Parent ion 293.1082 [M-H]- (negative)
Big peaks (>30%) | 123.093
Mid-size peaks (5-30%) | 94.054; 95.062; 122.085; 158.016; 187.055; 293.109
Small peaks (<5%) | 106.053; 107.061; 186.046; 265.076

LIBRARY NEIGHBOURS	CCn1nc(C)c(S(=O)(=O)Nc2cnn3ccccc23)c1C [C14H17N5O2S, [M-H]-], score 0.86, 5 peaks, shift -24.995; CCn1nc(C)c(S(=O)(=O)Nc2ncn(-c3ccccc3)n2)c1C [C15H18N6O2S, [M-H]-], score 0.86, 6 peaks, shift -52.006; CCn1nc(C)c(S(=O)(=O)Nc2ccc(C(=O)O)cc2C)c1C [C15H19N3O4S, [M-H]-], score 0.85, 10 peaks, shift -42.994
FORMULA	C13H18N4O2S
PRECURSOR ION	C13H17N4O2S-
SMILES	CCn1nc(C)c(S(=O)(=O)Nc2cccnc2C)c1C
INSTRUMENT	Bruker timsTOF Pro 2
COLLISION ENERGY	40 eV
CCS	166.5
